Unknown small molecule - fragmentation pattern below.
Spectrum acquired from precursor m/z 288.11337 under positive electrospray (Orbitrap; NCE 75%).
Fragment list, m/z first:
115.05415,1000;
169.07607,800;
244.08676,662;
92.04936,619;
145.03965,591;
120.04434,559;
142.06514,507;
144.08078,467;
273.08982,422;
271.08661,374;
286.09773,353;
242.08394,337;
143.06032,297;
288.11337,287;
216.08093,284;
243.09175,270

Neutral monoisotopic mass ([M+H]+): 288.11337 - 1.0073 = 287.1061 Da
16 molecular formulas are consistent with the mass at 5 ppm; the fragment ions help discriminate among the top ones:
C10H15ClFN7 -0.2 ppm, 61%
C18H13N3O +0.8 ppm, 100%
C8H11F2N9O +2.2 ppm, 100%
C15H14FN3O2 -3.2 ppm, 64%
Tie-break: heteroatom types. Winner C18H13N3O (+0.8 ppm, RDBE 14); runner-up C8H11F2N9O needs more element kinds.
Observed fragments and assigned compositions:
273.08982 C17H11N3O+, loss of CH3
271.08661 C18H11N2O+, loss of ammonia (H3N)
244.08676 C16H10N3+, loss of C2H4O
145.03965 C8H5N2O+, loss of C10H9N
144.08078 C10H10N+, loss of C8H4N2O
143.06032 C9H7N2+, loss of C9H7NO
142.06514 C10H8N+, loss of C8H6N2O
115.05415 C9H7+, loss of C9H7N3O
Proposed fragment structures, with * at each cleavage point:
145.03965 *c1nc2ccccc2c(=O)n1*
144.08078 *CCc1c(*)[nH]c2ccccc12
142.06514 *CCc1c(*)[nH]c2ccccc12
Final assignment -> Rutaecarpine, C18H13N3O, O=c1c2ccccc2nc2n1CCc1c-2[nH]c2ccccc12
What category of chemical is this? Indoles and derivatives / Pyridoindoles
